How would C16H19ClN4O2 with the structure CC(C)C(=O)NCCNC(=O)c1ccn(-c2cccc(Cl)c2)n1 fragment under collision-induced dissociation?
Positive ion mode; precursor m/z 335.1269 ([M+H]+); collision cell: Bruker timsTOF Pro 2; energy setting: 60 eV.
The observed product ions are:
111.0001 105 C6H4Cl+
114.0343 79
114.0920 94 C6H12NO+
115.0418 76
117.0578 56
123.0006 23
141.0454 159 C9H5N2+
142.0530 507 C9H6N2+
149.0152 23
150.0112 88
168.0568 48
169.0644 32
170.0484 31
177.0220 49 C9H6ClN2+
204.0329 999 C10H7ClN3+
205.0171 762 C10H6ClN2O+
CCS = 185.9
